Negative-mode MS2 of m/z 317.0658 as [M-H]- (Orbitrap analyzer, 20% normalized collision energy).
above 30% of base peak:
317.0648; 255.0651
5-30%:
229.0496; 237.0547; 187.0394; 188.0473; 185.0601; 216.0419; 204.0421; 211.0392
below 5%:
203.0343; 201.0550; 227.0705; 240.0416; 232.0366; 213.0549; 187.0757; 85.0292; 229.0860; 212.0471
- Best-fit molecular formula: C16H14O7
- Which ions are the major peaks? 255.0651 C15H11O4-, 237.0547 C15H9O3-, 229.0496 C13H9O4-, 188.0473 C11H8O3-, 187.0394 C11H7O3-
- Neutral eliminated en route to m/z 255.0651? CH2O3
- What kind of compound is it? Naphthopyranones
- Biosynthesis-based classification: Polyketides; Naphthalenes; Naphthoquinones
- Compound: Nanaomycin E
- Canonical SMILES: CC1OC(CC(=O)O)CC23OC12C(=O)c1c(O)cccc1C3=O
